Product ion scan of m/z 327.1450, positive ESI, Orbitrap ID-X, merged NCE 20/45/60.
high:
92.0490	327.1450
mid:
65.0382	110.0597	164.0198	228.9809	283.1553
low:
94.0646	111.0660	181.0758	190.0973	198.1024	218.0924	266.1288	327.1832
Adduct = [M+H]+
Neutral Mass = 326.1379
Precursor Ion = C17H19N4O3+
Fragments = 283.1553 C16H19N4O+; 110.0597 C6H8NO+; 92.0490 C6H6N+
Neutral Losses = CO2 (carbon dioxide) to 283.1553
Formula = C17H18N4O3
Rdbe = 11
Groups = lactam; carbamate; pyridine
Smiles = O=C(NCc1ccnc(N2CCCC2=O)c1)OCc1cccnc1
